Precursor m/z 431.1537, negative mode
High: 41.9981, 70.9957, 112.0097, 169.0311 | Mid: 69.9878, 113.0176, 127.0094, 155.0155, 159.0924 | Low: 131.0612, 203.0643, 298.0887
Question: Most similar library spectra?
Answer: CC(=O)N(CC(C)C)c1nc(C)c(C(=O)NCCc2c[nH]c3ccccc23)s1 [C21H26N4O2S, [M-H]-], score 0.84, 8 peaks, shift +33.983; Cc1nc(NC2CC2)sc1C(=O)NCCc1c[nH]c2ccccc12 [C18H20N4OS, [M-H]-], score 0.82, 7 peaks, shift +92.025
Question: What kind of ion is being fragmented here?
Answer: [M-H]-
Question: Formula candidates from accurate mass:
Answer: C17H27F3O9 (+0.6 ppm), C24H24N4O2S (-2.4 ppm), C24H29FO2S2 (+3.9 ppm), C11H23F3N10O3S (-4.1 ppm); 99 CHNOPSFCl formulas within 5 ppm
Question: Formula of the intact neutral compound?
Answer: C24H24N4O2S
Question: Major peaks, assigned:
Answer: 169.0311 C6H7N3OS-, 112.0097 C4H4N2S-, 41.9981 CNO-
Question: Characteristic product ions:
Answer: 41.9981 = cyanate
Question: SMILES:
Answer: c1cccc(CN(C(C)=O)c2nc(C)c(C(=O)NCCc3c[nH]c4ccccc34)s2)c1
Question: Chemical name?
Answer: 2-[acetyl(benzyl)amino]-N-[2-(1H-indol-3-yl)ethyl]-4-methyl-1,3-thiazole-5-carboxamide
Question: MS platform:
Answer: Orbitrap ID-X
Question: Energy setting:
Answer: 60% (normalized)
